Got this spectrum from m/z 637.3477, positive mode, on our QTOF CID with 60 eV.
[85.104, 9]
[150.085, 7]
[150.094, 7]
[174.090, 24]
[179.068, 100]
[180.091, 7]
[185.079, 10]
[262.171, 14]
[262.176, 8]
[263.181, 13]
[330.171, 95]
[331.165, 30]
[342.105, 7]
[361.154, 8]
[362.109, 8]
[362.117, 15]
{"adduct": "[2M+Na]+", "formula": "C17H25NO4", "groups": "carboxylic acid; amide; benzene ring", "smiles": "CCOc1cc(NC(=O)CC(CC)(CC)C(=O)O)ccc1C"}
